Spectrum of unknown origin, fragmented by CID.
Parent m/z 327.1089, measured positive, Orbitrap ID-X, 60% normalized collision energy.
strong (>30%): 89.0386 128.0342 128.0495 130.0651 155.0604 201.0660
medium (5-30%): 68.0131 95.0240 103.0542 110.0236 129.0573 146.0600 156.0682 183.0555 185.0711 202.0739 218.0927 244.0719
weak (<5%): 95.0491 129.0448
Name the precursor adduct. [M+H]+
Main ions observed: 201.0660 C11H9N2O2+; 155.0604 C10H7N2+; 128.0495 C9H6N+
Formula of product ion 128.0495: C9H6N+
What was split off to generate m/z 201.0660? C5H6N2O2
Neutral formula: C16H14N4O4
Tentative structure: Cc1ocnc1C(=O)NCc1cccc(-n2ccc(C(=O)O)n2)c1
